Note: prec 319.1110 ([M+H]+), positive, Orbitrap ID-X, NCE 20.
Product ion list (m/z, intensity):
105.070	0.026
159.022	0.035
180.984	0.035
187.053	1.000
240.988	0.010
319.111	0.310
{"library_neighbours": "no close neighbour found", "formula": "C16H18N2O3S", "smiles": "CCOC(=O)c1sc(NC(=O)CCc2ccccc2)nc1C"}
